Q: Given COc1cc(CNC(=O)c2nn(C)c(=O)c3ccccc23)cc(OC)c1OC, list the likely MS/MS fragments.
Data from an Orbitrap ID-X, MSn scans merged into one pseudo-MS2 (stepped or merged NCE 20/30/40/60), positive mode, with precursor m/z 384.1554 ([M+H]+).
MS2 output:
peak_mz	Int.	annotation
89.0385	7	C7H5+
90.0463	4	C7H6+
91.0542	6	C7H7+
136.0519	6	C8H8O2+
137.0597	9	C8H9O2+
148.0518	27	C9H8O2+
181.0860	100	C10H13O3+
